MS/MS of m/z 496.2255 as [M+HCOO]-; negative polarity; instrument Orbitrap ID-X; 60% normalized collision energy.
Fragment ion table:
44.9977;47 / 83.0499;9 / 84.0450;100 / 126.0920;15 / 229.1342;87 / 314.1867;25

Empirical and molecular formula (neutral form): C26H30FN3O3. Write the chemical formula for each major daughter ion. 314.1867 C18H24N3O2-; 229.1342 C14H17N2O-; 84.0450 C4H6NO-. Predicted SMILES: C1CCN(CC(NC(=O)C2CCCN(C(=O)Cc3ccc(F)cc3)C2)c2ccccc2)C1=O.
